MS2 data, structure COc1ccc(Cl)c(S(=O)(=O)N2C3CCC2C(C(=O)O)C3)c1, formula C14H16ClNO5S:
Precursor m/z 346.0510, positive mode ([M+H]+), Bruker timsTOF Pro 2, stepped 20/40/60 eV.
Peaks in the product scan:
| Peak m/z | Relative intensity | annotation |
| ----- | ----- | ----- |
| 328.0415 | 100.0 | C14H15ClNO4S+ |
| 300.0464 | 17.4 | C13H15ClNO3S+ |
| 264.0795 | 18.5 |  |
| 141.0110 | 42.2 | C7H6ClO+ |
| 125.9877 | 33.3 |  |
| 123.0685 | 21.0 | C7H9NO+ |
| 111.0009 | 16.9 | C6H4Cl+ |
| 77.0396 | 13.6 | C6H5+ |
